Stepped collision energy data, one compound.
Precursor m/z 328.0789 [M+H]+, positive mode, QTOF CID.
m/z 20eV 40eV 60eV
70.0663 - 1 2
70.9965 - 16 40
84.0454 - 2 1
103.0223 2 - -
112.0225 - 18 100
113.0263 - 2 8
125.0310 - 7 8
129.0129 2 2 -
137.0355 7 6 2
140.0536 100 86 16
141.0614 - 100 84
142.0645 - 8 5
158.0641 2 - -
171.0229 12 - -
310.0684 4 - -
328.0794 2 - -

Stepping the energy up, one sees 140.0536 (C7H10NS+) lose its lead to 112.0225 (C5H6NS+).
Q: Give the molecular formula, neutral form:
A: C13H17N3O3S2
Q: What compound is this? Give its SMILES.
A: s1cc(CS(=O)CC(=O)Nc2cc(C)on2)nc1CCC
